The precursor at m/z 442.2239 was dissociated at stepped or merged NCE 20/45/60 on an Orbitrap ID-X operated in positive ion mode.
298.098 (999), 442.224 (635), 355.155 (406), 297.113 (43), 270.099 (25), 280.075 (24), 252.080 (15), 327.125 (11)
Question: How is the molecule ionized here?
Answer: [M+H]+
Question: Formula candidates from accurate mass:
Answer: C26H27N5O2 (+0.3 ppm), C15H29F6N5O3 (-1.9 ppm), C14H30F2N9O3P (-2.5 ppm), C16H33FN5O6P (+3.1 ppm); 53 CHNOPSFCl formulas within 5 ppm
Question: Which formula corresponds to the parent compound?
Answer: C26H27N5O2
Question: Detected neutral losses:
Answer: C4H9NO (morpholine) to 355.155
Question: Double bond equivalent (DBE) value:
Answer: 16
Question: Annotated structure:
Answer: O=C(NCCCN1CCOCC1)c1cc(-c2ccccc2)nc2n[nH]c(-c3ccccc3)c12
Question: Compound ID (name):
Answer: N-[3-(MORPHOLIN-4-YL)PROPYL]-3,6-DIPHENYL-2H-PYRAZOLO[3,4-B]PYRIDINE-4-CARBOXAMIDE
